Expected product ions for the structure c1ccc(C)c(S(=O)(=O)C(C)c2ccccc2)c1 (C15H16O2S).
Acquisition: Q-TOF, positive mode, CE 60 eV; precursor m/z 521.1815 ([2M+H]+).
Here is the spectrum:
>30%:
105.0701, 139.0221, 157.0306
5-30%:
137.0026, 158.0360
CCS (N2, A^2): 213.6
